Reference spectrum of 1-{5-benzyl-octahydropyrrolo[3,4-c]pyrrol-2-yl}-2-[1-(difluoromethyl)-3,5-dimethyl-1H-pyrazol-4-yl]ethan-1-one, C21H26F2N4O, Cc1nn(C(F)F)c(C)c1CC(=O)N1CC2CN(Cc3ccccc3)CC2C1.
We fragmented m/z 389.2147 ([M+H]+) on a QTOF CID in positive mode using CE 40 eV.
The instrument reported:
91.0547 999
134.0969 62
141.0827 71
277.1466 30
CCS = 186.3
